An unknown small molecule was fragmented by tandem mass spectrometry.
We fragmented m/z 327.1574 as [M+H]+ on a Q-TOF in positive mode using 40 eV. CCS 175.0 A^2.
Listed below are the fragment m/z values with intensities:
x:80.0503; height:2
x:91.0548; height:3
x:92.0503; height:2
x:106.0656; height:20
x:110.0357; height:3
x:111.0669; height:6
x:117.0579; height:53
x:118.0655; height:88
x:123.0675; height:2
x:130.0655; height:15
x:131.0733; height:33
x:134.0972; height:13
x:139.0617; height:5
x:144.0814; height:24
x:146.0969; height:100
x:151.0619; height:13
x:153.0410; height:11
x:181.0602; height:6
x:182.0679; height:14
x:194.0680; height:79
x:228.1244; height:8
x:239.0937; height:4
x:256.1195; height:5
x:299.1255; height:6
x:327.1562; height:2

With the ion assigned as [M+H]+, the free molecule has mass 327.1574 - 1.0073 = 326.1501.
Q: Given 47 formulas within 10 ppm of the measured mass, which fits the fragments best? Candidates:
C13H19FN6O3 -0.4 ppm, 96%
C16H18N6O2 +3.1 ppm, 100%
C16H26N2OS2 +4.5 ppm, 96%
C11H19ClN10 +5.7 ppm, 78%
C13H22N6O2S -7.3 ppm, 95%
Since C16H18N6O2 explains more fragment intensity than any rival, it was chosen (+3.1 ppm, RDBE 11).
So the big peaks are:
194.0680 C7H8N5O2+, loss of C9H11N
146.0969 C10H12N+, loss of C6H7N5O2
131.0733 C9H9N+, loss of C7H10N5O2
118.0655 C8H8N+, loss of C8H11N5O2
117.0579 C8H7N+, loss of C8H12N5O2
Which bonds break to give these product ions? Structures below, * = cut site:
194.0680 *CNc1nc2c(=O)[nH]c(=O)n(C)c2[nH]1
146.0969 *CC1(c2ccccn2)CCC1
131.0733 *C1(c2ccccn2)CCC1
Pretty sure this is C(Nc1nc2c(=O)[nH]c(=O)n(C)c2[nH]1)C1(c2ccccn2)CCC1 - formula checks out as C16H18N6O2.
